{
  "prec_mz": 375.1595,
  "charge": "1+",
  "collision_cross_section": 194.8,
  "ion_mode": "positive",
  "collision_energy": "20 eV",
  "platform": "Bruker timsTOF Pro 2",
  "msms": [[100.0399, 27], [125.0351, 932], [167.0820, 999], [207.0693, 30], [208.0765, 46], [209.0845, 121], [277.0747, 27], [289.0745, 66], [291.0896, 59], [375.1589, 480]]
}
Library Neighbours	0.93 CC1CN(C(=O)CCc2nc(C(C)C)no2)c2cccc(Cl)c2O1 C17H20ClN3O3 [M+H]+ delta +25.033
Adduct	[M+H]+
Formula	C19H23ClN4O2
Fragments	291.0896 C15H16ClN2O2+, 289.0745 C15H14ClN2O2+, 209.0845 C11H14ClN2+, 167.0820 C8H11N2O2+, 125.0351 C5H5N2O2+
Smiles	CC(C)c1noc(CCC(=O)N2CCN(C3CC3)c3ccc(Cl)cc32)n1
